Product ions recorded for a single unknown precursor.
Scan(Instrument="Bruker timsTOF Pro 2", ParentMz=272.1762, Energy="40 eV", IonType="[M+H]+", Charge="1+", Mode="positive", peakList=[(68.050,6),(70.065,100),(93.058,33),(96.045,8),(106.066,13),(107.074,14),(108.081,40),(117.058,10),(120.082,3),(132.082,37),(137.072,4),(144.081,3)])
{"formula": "C16H21N3O", "groups": "amide; aniline nitrogen; nitrile; benzene ring; pyrrolidine", "smiles": "CN(c1ccccc1)C1CCN(C(=O)CCCC#N)C1"}
